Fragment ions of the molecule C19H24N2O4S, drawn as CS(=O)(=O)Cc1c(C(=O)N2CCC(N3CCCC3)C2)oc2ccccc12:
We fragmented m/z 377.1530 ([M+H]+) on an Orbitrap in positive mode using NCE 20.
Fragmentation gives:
ProductMz    height       ion
======================================
228.1018     2.0          C14H14NO2+
297.1599     17.8         C18H21N2O2+
377.1525     100.0        C19H25N2O4S+
